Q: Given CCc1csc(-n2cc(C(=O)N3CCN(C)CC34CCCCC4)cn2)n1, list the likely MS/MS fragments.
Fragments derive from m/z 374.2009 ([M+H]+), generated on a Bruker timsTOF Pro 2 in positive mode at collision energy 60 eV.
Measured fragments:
85.011; 2
95.086; 2 C7H11+
111.056; 2 C5H7N2O+
139.033; 3
151.033; 12
154.044; 4
161.083; 2 C8H9N4+
178.045; 11 C8H8N3S+
179.028; 100
206.039; 20 C9H8N3OS+
222.070; 13
249.081; 6 C11H13N4OS+
CCS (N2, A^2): 197.0
